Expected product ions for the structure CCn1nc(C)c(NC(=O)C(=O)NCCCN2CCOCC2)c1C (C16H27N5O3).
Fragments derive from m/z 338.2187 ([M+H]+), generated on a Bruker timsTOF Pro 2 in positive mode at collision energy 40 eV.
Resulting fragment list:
86.060:7 "C4H8NO+", 138.067:9 "C6H8N3O+"
138.103:10 "C7H12N3+", 166.098:100 "C8H12N3O+"
171.113:19 "C8H15N2O2+", 205.109:7 "C10H13N4O+"
233.140:10 "C12H17N4O+", 251.151:8 "C12H19N4O2+"
CCS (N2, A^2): 189.7
